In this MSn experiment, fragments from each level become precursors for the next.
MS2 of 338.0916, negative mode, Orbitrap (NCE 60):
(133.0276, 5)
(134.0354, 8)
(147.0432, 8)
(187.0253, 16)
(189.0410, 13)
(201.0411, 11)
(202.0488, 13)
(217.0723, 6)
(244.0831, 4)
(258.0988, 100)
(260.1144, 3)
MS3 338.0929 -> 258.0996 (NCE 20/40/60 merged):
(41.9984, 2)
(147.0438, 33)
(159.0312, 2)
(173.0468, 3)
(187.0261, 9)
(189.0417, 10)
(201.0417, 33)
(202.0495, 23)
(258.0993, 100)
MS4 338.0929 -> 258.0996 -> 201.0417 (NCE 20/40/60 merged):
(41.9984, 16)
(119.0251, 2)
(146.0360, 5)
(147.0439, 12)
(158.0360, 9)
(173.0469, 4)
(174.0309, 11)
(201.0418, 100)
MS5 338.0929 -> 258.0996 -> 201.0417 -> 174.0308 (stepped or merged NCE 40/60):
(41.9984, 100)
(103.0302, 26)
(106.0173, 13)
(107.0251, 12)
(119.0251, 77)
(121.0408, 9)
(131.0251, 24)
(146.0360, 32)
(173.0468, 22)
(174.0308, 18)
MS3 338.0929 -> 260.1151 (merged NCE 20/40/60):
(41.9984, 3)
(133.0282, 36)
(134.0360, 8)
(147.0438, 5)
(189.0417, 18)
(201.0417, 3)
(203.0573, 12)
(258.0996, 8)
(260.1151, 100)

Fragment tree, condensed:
C13H16N5O4S- -(CH4O2S)-> C12H12N5O2- -(C3H7N)-> C9H5N4O2- -(CHN)-> C8H4N3O2-
C13H16N5O4S- -(CH2O2S)-> C12H14N5O2-
Precursor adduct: [M-H]-. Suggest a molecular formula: C13H17N5O4S. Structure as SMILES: CC1CN(C(=O)c2cnc3[nH]c(=O)[nH]c3c2)CCN1S(C)(=O)=O.
